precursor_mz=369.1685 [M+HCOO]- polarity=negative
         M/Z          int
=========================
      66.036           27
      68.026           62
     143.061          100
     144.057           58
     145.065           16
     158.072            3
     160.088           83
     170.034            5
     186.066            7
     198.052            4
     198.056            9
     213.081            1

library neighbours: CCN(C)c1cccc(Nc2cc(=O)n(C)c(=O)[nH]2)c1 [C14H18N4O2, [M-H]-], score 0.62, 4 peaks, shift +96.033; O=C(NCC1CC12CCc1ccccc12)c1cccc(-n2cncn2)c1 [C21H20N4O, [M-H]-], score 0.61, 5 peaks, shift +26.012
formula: C17H20N6O
groups: urea, benzene ring
smiles: CC(NC(=O)NCCn1cccc1)c1cccc(-n2cncn2)c1
instrument: Bruker timsTOF Pro 2
collision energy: 60 eV
ccs: 192.5
